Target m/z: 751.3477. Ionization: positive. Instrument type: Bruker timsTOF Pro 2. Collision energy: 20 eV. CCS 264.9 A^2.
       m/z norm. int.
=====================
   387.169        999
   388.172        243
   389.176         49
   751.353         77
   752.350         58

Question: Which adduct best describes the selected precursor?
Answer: [2M+Na]+
Question: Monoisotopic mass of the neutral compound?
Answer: 364.1787
Question: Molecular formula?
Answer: C22H24N2O3
